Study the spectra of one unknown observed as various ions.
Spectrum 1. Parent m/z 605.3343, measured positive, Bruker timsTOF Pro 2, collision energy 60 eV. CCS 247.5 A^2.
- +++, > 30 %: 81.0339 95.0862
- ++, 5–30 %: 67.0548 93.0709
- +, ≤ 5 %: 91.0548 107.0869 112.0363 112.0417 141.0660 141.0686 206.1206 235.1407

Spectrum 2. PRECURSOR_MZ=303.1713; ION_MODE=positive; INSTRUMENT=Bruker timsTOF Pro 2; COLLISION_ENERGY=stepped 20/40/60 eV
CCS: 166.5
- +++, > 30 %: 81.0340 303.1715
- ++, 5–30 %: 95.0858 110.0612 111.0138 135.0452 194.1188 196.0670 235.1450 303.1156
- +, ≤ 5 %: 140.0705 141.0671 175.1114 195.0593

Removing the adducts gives 302.1635 from 605.3343 as [2M+H]+; 302.1640 from 303.1713 as [M+H]+.
Formula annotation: C17H22N2O3. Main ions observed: from the [M+H]+ precursor, 235.1450 C13H19N2O2+, 194.1188 C11H16NO2+, 110.0612 C6H8NO+, 95.0858 C7H11+, 81.0340 C5H5O+. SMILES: c1ccoc1CN1CC(C(=O)NC(C2CC2)C2CC2)CC1=O. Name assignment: N-(dicyclopropylmethyl)-1-[(furan-2-yl)methyl]-5-oxopyrrolidine-3-carboxamide.
